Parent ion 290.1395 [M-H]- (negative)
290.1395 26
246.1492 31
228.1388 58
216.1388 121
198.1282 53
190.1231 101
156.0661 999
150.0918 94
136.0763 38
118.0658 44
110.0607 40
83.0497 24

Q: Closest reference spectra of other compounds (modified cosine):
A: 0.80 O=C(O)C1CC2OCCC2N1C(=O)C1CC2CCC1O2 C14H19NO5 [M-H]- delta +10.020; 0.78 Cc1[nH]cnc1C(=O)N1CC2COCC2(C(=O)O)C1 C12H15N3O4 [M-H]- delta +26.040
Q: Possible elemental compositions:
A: C16H21NO4 (-1.0 ppm), C10H22N5O3P (+2.6 ppm), C9H21N7O2S (-3.3 ppm); 9 CHNOPSFCl formulas within 5 ppm
Q: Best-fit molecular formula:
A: C16H21NO4
Q: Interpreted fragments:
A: 228.1388 C15H18NO-, 216.1388 C14H18NO-, 190.1231 C12H16NO-, 156.0661 C7H10NO3-, 150.0918 C9H12NO-
Q: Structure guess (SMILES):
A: O=C(O)C1CC2OCCC2N1C(=O)C1CC2C=CC1CC2
Q: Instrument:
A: Orbitrap ID-X
Q: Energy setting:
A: NCE 45%
